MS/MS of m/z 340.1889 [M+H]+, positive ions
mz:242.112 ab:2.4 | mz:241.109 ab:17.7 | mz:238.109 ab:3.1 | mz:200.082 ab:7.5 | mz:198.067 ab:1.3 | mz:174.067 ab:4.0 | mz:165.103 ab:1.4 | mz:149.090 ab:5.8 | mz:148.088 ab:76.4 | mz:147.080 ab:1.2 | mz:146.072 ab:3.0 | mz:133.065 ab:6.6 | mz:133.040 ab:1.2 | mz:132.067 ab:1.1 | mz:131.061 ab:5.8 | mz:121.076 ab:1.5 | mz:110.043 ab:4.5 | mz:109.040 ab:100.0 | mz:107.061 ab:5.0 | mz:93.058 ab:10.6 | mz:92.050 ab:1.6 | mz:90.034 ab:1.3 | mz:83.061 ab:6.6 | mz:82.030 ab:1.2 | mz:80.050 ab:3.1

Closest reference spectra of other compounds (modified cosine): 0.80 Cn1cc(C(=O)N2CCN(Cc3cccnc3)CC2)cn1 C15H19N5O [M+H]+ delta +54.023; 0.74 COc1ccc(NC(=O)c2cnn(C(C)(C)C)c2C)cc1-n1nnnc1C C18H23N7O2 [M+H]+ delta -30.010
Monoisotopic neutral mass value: 339.1808
Possible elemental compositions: C17H21N7O (+2.6 ppm), C11H23F2N7O3 (-4.2 ppm), C14H25N7OS (-7.4 ppm), C14H31ClN3O2P (-7.7 ppm); 33 CHNOPSFCl formulas within 10 ppm
MolecularFormula: C17H21N7O
Ion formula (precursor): C17H22N7O+
Elucidated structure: N(C(=O)c1cn(C(C)(C)C)nc1C)c1cccc(-n2nnnc2C)c1
Instrument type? Bruker timsTOF Pro 2
CE: 40 eV
CCS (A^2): 181.2
